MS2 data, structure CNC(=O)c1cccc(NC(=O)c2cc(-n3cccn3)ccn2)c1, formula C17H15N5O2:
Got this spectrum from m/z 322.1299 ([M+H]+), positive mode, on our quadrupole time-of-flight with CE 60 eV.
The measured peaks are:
69.045:36[C3H5N2+] 76.018:95[C5H2N+] 90.034:15[C6H4N+] 92.050:8[C6H6N+] 117.045:25[C7H5N2+] 118.053:25[C7H6N2+] 133.076:8[C8H9N2+] 144.056:100[C8H6N3+]
Ion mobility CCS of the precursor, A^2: 178.2
